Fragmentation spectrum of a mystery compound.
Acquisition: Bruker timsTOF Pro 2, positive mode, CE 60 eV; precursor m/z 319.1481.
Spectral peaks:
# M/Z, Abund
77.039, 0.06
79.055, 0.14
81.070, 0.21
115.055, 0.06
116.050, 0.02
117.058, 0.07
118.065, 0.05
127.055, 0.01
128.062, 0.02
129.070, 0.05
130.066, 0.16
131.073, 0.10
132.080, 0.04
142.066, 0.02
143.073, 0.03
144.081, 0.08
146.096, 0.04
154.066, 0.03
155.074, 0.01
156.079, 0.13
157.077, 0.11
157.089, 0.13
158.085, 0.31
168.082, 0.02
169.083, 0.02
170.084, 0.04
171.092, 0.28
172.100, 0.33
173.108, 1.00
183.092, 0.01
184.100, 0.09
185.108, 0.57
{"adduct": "[M+H]+", "neutral_mass": "318.1402", "formula": "C17H22N2O2S", "groups": "sulfone, benzene ring, pyridine", "smiles": "Cc1nc2ccccc2c(NCC2CCS(=O)(=O)CC2)c1C"}
